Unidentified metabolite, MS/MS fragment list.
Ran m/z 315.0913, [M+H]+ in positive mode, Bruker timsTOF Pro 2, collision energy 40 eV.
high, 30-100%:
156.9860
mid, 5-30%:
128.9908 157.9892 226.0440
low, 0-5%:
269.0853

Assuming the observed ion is [M+H]+, M is 315.0913 - 1.0073 = 314.0840 Da.
Elemental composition C14H16ClFN2O3 (+2.1 ppm, RDBE 7), picked from 63 formulas within 10 ppm.
Explaining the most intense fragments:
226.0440 C11H10ClFNO+, loss of C3H7NO2
156.9860 C7H3ClFO+, loss of C7H14N2O2
128.9908 C6H3ClF+, loss of C8H14N2O3
Top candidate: 2-[4-(2-chloro-6-fluorobenzoyl)piperazin-1-yl]propanoic acid, C14H16ClFN2O3, SMILES CC(C(=O)O)N1CCN(C(=O)c2c(F)cccc2Cl)CC1
The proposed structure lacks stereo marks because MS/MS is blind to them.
